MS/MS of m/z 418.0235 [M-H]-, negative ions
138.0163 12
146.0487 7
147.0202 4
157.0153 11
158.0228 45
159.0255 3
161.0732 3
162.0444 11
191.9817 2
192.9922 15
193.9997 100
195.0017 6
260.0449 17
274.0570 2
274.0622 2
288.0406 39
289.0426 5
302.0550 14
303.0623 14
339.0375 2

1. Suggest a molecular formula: C16H13ClF3N3O3S
2. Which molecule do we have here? N-[2-chloro-5-(trifluoromethyl)phenyl]-1,3-dimethyl-2-oxo-2,3-dihydro-1H-1,3-benzodiazole-5-sulfonamide
3. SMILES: Cn1c(=O)n(C)c2cc(S(=O)(=O)Nc3cc(C(F)(F)F)ccc3Cl)ccc21
4. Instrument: Bruker timsTOF Pro 2
5. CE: 60 eV
6. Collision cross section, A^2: 188.2
